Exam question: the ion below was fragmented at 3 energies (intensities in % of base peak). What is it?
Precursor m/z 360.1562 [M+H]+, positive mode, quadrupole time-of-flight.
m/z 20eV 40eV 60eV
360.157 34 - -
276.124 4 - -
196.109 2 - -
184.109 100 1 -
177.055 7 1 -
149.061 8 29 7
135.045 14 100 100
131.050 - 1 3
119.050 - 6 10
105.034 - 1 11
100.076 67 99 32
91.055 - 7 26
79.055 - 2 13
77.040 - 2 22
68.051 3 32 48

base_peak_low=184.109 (C8H14N3O2+); base_peak_high=135.045 (C8H7O2+)
1. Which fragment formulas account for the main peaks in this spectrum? 184.109 C8H14N3O2+, 149.061 C9H9O2+, 135.045 C8H7O2+, 119.050 C8H7O+, 105.034 C7H5O+, 100.076 C5H10NO+, 91.055 C7H7+, 79.055 C6H7+
2. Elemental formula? C18H21N3O5
3. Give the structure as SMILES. COC1CC(c2nc(C)no2)N(C(=O)CCc2cccc3c2OCO3)C1
4. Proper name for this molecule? 3-(1,3-dioxaindan-4-yl)-1-[(2R,4S)-4-methoxy-2-(3-methyl-1,2,4-oxadiazol-5-yl)pyrrolidin-1-yl]propan-1-one
